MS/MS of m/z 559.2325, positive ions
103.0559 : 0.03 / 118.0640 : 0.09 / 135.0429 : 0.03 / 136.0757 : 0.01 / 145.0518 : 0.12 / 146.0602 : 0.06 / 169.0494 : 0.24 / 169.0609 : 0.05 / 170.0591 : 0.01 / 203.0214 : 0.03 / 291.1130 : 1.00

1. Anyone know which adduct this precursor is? [2M+Na]+
2. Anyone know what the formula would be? C16H16N2O2
3. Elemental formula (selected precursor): C32H32N4NaO4+
4. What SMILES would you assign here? O=C(Nc1noc2c1CCCC2)C1Cc2ccccc21
5. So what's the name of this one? N-(4,5,6,7-tetrahydro-1,2-benzoxazol-3-yl)bicyclo[4.2.0]octa-1,3,5-triene-7-carboxamide
6. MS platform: Bruker timsTOF Pro 2
7. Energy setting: 60 eV
8. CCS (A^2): 249.3
